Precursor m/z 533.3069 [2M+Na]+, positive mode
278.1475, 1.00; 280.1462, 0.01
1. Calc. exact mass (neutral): 255.1583
2. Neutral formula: C12H21N3O3
3. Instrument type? Bruker timsTOF Pro 2
4. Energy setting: 20 eV
5. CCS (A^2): 229.9
